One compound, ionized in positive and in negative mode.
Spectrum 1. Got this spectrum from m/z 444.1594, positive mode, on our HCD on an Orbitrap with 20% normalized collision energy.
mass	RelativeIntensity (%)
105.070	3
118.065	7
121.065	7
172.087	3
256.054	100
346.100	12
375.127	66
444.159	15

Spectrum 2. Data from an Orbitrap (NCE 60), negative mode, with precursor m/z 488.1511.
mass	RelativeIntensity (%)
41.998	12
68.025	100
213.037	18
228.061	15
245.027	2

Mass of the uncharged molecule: 443.1521 from 444.1594 as [M+H]+, 443.1529 from 488.1511 as [M+HCOO]-.
- Which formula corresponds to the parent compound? C23H21N7OS
- Major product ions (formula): from the [M+HCOO]- precursor, 228.061 C12H10N3S-; 68.025 C2H2N3-; 41.998 CNO-
- Structure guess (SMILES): Cc1nn(C)c2nc(-c3cccs3)cc(C(=O)NCc3ccccc3Cn3cncn3)c12
